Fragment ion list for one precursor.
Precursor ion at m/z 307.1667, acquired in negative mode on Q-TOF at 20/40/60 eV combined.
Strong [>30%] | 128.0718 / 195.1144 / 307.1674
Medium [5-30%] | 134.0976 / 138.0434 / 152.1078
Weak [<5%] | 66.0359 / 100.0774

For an [M-H]- ion, the uncharged species has mass 307.1667 + 1.0073 = 308.1740 Da.
Mass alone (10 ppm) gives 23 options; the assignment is C16H24N2O4, error +1.2 ppm, RDBE 6.
Diagnostic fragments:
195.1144 C10H15N2O2-, loss of C6H8O2
152.1078 C9H14NO-, loss of C7H9NO3
138.0434 C6H6N2O2-, loss of C10H17O2
134.0976 C9H12N-, loss of C7H11NO4
128.0718 C6H10NO2-, loss of C10H13NO2
100.0774 C5H10NO-, loss of C11H13NO3
Pieces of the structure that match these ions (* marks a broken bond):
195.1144 *NC(=O)CCc1ncc(C(C)(C)C)o1
152.1078 *CCc1ncc(C(C)(C)C)o1
138.0434 *NC(=O)CCc1ncc(*)o1
128.0718 *NC1CCCC1C(=O)O
Conclusion: rac-(1R,2S)-2-[3-(5-tert-butyl-1,3-oxazol-2-yl)propanamido]cyclopentane-1-carboxylic acid, C16H24N2O4, CC(C)(C)c1cnc(CCC(=O)NC2CCCC2C(=O)O)o1.
